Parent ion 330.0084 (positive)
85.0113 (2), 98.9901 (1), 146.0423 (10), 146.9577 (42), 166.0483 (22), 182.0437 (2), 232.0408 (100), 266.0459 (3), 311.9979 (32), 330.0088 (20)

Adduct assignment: [M+H]+. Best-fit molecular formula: C10H10F3NO4S2. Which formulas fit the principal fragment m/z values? 311.9979 C10H9F3NO3S2+, 166.0483 C6H7F3NO+. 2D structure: O=C(O)C1(C(F)(F)F)CCN(S(=O)(=O)c2cccs2)C1. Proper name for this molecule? 1-(thiophene-2-sulfonyl)-3-(trifluoromethyl)pyrrolidine-3-carboxylic acid. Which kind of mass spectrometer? Bruker timsTOF Pro 2. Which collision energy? 20 eV. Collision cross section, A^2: 157.7.
